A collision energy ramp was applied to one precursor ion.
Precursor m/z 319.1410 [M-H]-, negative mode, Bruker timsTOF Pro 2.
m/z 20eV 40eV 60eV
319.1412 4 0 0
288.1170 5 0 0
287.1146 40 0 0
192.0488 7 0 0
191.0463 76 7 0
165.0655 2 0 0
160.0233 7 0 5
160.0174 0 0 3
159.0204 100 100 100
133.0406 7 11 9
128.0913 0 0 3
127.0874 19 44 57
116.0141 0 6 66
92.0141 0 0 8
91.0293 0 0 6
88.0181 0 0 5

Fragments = 287.1146 C14H15N4O3-; 191.0463 C9H7N2O3-; 159.0204 C8H3N2O2-; 133.0406 C7H5N2O-; 127.0874 C6H11N2O-; 116.0141 C7H2NO-
Formula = C15H20N4O4
Smiles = COC(=O)Cc1cccc(NC(=O)N2CCCC(C(N)=O)C2)n1
